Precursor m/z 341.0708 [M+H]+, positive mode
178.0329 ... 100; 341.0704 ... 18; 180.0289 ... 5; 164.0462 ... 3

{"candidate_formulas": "C16H12N4O3S (+1.5 ppm), C7H16Cl2F2N6O3 (+1.8 ppm), C17H5FN8 (+4.1 ppm); 119 CHNOPSFCl formulas within 10 ppm", "formula": "C16H12N4O3S", "name": "4-{[5-methyl-2-(thiophen-2-yl)-1,3-oxazol-4-yl]methyl}-3-(pyridin-2-yl)-4,5-dihydro-1,2,4-oxadiazol-5-one", "smiles": "o1nc(-c2ccccn2)n(Cc2nc(-c3cccs3)oc2C)c1=O", "instrument": "Bruker timsTOF Pro 2", "collision_energy": "20 eV", "ccs": "173.2"}
